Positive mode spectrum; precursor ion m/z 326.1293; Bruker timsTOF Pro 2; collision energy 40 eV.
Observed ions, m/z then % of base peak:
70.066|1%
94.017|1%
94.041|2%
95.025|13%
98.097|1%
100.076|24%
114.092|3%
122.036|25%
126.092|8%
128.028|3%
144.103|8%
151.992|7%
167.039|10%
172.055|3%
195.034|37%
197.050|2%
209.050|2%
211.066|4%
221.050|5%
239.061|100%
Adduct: [M+H]+
Neutral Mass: 325.1209
Precursor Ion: C13H20N5O3S+
Fragments: 239.061 C9H11N4O2S+, 195.034 C7H7N4OS+, 100.076 C5H10NO+
Neutral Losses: C4H9NO (morpholine) to 239.061
Diagnostic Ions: 100.076 = methylene-morpholinium
Formula: C13H19N5O3S
Rdbe: 7
Groups: alcohol, tertiary amine, aniline nitrogen, morpholine
Smiles: s1c(-c2ccon2)nnc1N(C)CC(O)CN1CCOCC1
Name: 1-{methyl[5-(1,2-oxazol-3-yl)-1,3,4-thiadiazol-2-yl]amino}-3-(morpholin-4-yl)propan-2-ol
